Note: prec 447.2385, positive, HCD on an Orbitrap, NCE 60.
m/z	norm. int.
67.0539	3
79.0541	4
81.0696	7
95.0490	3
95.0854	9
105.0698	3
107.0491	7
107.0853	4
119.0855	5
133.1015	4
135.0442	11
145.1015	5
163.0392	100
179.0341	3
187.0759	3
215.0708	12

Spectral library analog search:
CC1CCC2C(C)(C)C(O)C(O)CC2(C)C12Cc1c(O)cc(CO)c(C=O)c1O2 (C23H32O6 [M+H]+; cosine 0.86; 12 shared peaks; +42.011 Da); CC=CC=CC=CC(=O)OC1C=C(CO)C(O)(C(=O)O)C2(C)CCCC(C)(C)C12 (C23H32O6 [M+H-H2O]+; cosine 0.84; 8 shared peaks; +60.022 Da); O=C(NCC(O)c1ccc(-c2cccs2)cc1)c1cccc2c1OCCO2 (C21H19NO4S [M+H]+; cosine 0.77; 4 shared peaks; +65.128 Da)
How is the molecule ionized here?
[M+H]+
Determine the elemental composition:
C25H34O7
Ring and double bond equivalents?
9
Give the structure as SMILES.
CC(=O)OC1C(O)CC2(C)C(CCC(C)C23Cc2c(O)cc(CO)c(C=O)c2O3)C1(C)C
Where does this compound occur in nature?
Stachybotrys chartarum
